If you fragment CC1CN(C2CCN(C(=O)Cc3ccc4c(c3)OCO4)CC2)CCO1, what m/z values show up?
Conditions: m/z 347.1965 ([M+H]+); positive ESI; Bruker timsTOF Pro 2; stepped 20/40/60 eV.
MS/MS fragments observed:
77.0391[4] C6H5+
84.0811[35] C5H10N+
102.0915[4] C5H12NO+
105.0341[2] C7H5O+
114.0916[3] C6H12NO+
135.0446[47] C8H7O2+
176.0711[6] C10H10NO2+
185.1652[2] C10H21N2O+
204.0655[5] C11H10NO3+
246.1133[4] C14H16NO3+
347.1973[100] C19H27N2O4+
